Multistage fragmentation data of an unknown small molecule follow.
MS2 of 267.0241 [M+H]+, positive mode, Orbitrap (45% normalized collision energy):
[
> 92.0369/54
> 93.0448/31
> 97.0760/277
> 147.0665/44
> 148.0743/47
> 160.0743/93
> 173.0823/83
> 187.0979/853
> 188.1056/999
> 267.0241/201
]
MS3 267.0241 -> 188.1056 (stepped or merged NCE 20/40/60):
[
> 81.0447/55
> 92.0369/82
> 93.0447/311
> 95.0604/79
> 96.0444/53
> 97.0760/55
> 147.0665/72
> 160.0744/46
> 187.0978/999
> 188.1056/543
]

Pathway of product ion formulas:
C10H12BrN4+ -(Br)-> C10H12N4+
1. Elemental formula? C10H11BrN4
2. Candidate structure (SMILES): Brc1c[nH]c(-c2nnc3n2CCCC3)c1
